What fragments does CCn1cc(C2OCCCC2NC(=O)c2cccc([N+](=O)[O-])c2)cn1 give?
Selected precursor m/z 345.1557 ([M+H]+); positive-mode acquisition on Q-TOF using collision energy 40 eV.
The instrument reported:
81.045;10 C4H5N2+, 97.077;10 C5H9N2+, 104.026;18, 109.077;72 C6H9N2+, 123.092;18 C7H11N2+, 150.019;100 C7H4NO3+, 151.087;38 C8H11N2O+, 179.119;99 C10H15N2O+
Ion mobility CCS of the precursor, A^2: 185.2
